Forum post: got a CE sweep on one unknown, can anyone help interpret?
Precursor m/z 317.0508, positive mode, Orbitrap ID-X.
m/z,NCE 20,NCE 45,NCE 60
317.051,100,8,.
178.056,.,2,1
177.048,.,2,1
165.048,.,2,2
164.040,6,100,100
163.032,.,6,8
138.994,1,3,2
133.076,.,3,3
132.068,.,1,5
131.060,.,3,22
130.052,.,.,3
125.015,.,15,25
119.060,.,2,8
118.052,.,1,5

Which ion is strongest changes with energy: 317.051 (C16H14ClN2OS+) at the low end, 164.040 (C8H8N2S+) at the high end.
Adduct	[M+H]+
Fragments	164.040 C8H8N2S+; 131.060 C8H7N2+; 125.015 C7H6Cl+
Formula	C16H13ClN2OS
Smiles	c12ccccc1nc(SCC(=O)c1ccc(Cl)cc1)n2C
